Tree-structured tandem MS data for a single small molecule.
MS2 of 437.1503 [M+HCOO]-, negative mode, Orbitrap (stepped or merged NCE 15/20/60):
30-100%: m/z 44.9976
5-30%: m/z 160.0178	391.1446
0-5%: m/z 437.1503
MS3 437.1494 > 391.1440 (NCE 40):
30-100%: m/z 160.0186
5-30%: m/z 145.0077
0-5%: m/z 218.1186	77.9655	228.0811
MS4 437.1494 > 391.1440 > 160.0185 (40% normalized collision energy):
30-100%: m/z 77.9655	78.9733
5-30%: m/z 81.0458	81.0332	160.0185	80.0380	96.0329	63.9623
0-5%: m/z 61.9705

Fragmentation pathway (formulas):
C19H25N4O6S- -(CH2O2)-> C18H23N4O4S- -(C14H17NO2)-> C4H6N3O2S-
Assigned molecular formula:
C18H24N4O4S
Structure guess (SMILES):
COc1cccc(CNC(=O)C2CCN(S(=O)(=O)c3cn(C)cn3)CC2)c1
Structure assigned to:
N-[(3-METHOXYPHENYL)METHYL]-1-[(1-METHYL-1H-IMIDAZOL-4-YL)SULFONYL]PIPERIDINE-4-CARBOXAMIDE
